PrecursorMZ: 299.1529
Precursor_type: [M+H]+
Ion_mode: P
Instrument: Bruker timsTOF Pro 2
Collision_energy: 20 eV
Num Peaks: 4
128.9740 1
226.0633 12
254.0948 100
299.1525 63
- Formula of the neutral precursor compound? C15H23ClN2O2
- Please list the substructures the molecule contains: amide; tertiary amine; piperidine; furan; aryl chloride
- Identify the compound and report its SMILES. CC1CCCC(CCN(C)C)N1C(=O)c1ccc(Cl)o1
